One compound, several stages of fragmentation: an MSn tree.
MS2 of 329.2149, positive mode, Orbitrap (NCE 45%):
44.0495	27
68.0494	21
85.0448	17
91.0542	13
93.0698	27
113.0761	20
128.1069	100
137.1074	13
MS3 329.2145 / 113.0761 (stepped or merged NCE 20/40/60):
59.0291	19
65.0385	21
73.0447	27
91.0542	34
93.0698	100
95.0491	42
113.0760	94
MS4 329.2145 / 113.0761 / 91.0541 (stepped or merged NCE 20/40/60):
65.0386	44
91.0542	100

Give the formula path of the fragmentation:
C16H27F2N4O+, minus C9H17FN4O gives C7H10F+, minus FH3 gives C7H7+
Adduct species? [M+H]+
Neutral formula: C16H26F2N4O
Give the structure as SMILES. C1(OC)CCN(Cc2cn(CCC3CCCC3(F)F)nn2)CC1
